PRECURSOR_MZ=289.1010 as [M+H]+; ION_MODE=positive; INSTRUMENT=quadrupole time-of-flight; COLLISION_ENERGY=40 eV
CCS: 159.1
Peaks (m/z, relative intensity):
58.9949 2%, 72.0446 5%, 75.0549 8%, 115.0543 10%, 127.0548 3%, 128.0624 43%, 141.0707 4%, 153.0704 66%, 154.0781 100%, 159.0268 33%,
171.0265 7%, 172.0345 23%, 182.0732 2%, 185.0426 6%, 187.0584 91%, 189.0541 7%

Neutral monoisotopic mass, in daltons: 288.0932
Give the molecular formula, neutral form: C15H16N2O2S
Rings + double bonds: 9
Substructure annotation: amide; urea; thioether; benzene ring
Putative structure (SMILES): CNC(=O)NC(=O)C(C)Sc1ccc2ccccc2c1
